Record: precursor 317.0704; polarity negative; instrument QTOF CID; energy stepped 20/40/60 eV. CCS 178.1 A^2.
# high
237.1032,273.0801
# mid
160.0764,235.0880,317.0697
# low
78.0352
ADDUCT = [M-H]-
FORMULA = C16H15ClN2O3
SMILES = CC(C)(C(=O)O)c1ccc(NC(=O)c2ccncc2Cl)cc1
